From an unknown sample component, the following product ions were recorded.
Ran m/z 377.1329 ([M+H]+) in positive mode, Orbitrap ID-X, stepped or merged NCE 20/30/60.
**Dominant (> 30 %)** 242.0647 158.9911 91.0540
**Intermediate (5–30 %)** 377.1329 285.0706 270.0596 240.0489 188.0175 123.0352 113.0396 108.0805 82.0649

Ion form [M+H]+; neutral M computed as 377.1329 - 1.0073 = 376.1256.
Elemental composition C19H21FN2O3S (-0.2 ppm, RDBE 10), picked from 64 formulas within 5 ppm.
The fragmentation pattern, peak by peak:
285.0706 C12H14FN2O3S+, loss of toluene (C7H8)
242.0647 C11H13FNO2S+, loss of C8H9NO
188.0175 C7H7FNO2S+, loss of C12H15NO
158.9911 C6H4FO2S+, loss of C13H18N2O
91.0540 C7H7+, loss of C12H15FN2O3S; benzyl/tropylium
Which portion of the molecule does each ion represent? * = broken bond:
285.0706 *NC(=O)C1CCN(S(=O)(=O)c2ccccc2F)CC1
242.0647 *C1CCN(S(=O)(=O)c2ccccc2F)CC1
158.9911 *S(=O)(=O)c1ccccc1F
91.0540 *Cc1ccccc1
Structure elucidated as Fc1ccccc1S(=O)(=O)N1CCC(C(=O)NCc2ccccc2)CC1; its formula is C19H21FN2O3S.
